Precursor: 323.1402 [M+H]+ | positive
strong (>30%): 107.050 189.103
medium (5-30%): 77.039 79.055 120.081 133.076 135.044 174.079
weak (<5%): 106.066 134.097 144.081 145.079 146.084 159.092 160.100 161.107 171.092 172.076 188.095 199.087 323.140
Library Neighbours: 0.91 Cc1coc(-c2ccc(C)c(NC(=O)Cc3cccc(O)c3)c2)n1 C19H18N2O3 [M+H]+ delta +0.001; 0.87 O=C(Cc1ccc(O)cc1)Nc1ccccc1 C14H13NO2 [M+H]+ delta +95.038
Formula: C19H18N2O3
Smiles: Cc1coc(-c2ccc(C)c(NC(=O)Cc3ccccc3O)c2)n1
Name: 2-(2-hydroxyphenyl)-N-[2-methyl-5-(4-methyl-1,3-oxazol-2-yl)phenyl]acetamide
Instrument: Bruker timsTOF Pro 2
Collision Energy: 40 eV
Ccs: 181.4
